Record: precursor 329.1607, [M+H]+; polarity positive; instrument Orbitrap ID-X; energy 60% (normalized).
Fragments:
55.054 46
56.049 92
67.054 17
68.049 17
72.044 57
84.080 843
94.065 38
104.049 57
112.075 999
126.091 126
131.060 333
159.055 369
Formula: C17H20N4O3
Smiles: CC(=O)N1CCC(C(=O)NCc2nccnc2-c2ccco2)CC1
